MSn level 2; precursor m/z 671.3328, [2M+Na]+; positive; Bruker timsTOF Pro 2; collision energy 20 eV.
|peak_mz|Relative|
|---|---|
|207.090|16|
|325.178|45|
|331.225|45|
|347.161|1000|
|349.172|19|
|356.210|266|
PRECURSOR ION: C28H42F2N12NaO4+
FORMULA: C14H21FN6O2
GROUPS: tertiary amine; pyrrolidine
SMILES: Cc1cc(CN2CC(F)CC2CN(C)Cc2nc(=O)[nH][nH]2)on1
